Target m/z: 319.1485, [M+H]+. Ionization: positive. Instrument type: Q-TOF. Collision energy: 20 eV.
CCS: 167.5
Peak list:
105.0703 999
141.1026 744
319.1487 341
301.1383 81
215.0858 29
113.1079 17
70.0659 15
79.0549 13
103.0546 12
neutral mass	318.1402
formula	C17H22N2O2S
precursor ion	C17H23N2O2S+
groups	amide, lactam, thioether, benzene ring
name	N-(1-cyclopropyl-2-oxopyrrolidin-3-yl)-2-{[(4-methylphenyl)methyl]sulfanyl}acetamide
smiles	Cc1ccc(CSCC(=O)NC2CCN(C3CC3)C2=O)cc1
